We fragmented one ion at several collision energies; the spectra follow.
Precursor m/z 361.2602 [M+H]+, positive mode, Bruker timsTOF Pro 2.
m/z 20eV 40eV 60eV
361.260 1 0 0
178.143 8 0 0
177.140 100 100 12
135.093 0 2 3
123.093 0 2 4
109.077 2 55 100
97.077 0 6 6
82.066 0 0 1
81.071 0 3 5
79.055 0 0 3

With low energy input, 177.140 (C11H17N2+) is the prominent product ion; with high energy input, 109.077 (C6H9N2+) is.
{"formula": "C20H32N4O2", "name": "1-[(3-cyclohexyl-1-methyl-1H-pyrazol-4-yl)methyl]-4-(oxolane-2-carbonyl)piperazine", "smiles": "Cn1cc(CN2CCN(C(=O)C3CCCO3)CC2)c(C2CCCCC2)n1"}
